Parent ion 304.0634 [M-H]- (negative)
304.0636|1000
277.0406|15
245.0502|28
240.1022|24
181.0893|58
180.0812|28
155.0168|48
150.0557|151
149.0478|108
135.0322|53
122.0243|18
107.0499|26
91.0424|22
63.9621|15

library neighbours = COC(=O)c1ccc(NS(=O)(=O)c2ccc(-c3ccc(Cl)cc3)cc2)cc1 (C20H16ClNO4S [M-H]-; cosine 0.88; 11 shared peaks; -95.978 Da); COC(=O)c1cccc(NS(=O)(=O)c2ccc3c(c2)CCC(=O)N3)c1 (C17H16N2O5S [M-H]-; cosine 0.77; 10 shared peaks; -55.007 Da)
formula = C15H15NO4S
name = MSAB
smiles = COC(=O)c1cccc(NS(=O)(=O)c2ccc(C)cc2)c1
instrument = Orbitrap ID-X
collision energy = merged NCE 20/45/60
